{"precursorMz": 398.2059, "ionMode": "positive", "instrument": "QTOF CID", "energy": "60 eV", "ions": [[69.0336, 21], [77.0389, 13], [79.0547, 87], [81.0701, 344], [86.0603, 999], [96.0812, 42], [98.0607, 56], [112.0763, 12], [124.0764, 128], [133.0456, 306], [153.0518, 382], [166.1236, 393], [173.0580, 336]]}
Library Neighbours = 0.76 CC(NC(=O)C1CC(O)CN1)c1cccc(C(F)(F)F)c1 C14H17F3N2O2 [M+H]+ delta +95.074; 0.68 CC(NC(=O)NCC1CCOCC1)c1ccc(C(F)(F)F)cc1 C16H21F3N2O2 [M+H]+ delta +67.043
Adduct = [M+H]+
Neutral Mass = 397.1977
Candidate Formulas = C20H26F3N3O2 (+2.3 ppm), C10H24F5N9O2 (+3.3 ppm), C25H29ClFN (+3.4 ppm), C22H33ClFNS (-5.0 ppm), C18H34ClFNO3P (+9.4 ppm); 73 CHNOPSFCl formulas within 10 ppm
Formula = C20H26F3N3O2
Fragments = 173.0580 C9H8F3+; 98.0607 C5H8NO+; 96.0812 C6H10N+; 86.0603 C4H8NO+; 81.0701 C6H9+; 79.0547 C6H7+
Rdbe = 8
Smiles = FC(F)(F)Cc1ccccc1CNC(=O)NC1CCCC(N2CCCC2=O)C1
